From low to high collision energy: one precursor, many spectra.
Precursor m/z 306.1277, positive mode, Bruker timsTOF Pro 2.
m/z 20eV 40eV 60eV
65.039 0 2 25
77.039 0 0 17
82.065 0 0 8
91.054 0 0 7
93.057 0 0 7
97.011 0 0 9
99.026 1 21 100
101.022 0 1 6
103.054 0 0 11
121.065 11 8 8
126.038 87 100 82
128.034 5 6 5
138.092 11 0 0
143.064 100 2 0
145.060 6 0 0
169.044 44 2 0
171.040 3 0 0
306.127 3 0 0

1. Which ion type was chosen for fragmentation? [M+H]+
2. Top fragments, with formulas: 169.044 C7H9N2OS+; 143.064 C6H11N2S+; 138.092 C8H12NO+; 126.038 C6H8NS+; 121.065 C8H9O+; 103.054 C8H7+; 77.039 C6H5+; 65.039 C5H5+
3. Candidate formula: C15H19N3O2S
4. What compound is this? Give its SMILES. CCc1cnc(CNC(=O)NCCc2ccc(O)cc2)s1
5. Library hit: 3-[(5-ethyl-1,3-thiazol-2-yl)methyl]-1-[2-(4-hydroxyphenyl)ethyl]urea
